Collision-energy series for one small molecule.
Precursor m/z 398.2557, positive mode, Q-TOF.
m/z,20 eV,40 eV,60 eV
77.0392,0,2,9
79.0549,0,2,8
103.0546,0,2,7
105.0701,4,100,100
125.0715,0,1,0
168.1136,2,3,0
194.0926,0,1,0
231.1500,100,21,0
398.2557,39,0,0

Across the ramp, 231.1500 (C14H19N2O+) is the base peak at the low end and 105.0701 (C8H9+) at the high end.
1. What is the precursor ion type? [M+H]+
2. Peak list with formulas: 231.1500 C14H19N2O+; 105.0701 C8H9+
3. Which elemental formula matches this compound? C22H31N5O2
4. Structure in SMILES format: Cc1noc(C2CCN(C(=O)NC3CCN(Cc4ccccc4C)CC3)CC2)n1
